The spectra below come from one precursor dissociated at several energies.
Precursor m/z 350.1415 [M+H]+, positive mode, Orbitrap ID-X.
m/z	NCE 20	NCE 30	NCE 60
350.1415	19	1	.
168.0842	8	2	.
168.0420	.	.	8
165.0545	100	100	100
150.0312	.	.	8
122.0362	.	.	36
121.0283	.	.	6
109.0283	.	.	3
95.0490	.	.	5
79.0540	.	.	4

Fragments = 165.0545 C9H9O3+; 122.0362 C7H6O2+
Formula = C18H23NO4S
Smiles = COc1cccc(C(=O)NCCC(CCO)c2cccs2)c1OC
